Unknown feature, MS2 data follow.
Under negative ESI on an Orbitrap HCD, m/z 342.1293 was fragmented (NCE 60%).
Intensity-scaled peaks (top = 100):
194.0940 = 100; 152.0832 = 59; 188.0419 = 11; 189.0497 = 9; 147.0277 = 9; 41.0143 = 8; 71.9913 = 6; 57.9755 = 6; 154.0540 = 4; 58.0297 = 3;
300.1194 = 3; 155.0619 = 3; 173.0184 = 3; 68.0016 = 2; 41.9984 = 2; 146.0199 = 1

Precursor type [M-H]-; M(neutral) = 342.1293 + 1.0073 = 343.1366 Da.
28 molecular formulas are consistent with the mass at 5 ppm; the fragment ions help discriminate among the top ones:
C15H22FN3O3S 0.0 ppm, 100%
C9H23FN7O2PS +3.0 ppm, 95%
C18H21N3O2S +3.3 ppm, 100%
C10H17N9O5 +3.8 ppm, 95%
Tied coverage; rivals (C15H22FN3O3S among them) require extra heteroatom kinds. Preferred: C18H21N3O2S, +3.3 ppm, RDBE 10.
Subformula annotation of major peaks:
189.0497 C10H9N2S-, loss of C8H11NO2
188.0419 C10H8N2S-, loss of C8H12NO2
58.0297 C2H4NO-, loss of C16H16N2OS
For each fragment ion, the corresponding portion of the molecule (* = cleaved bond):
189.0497 *Nc1nc(-c2ccccc2C)cs1
188.0419 *Nc1nc(-c2ccccc2C)cs1
58.0297 *N(*)C(C)=O
We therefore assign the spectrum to c1ccc(C)c(-c2csc(NC(=O)C3CCN(C(C)=O)CC3)n2)c1, a compound of formula C18H21N3O2S.
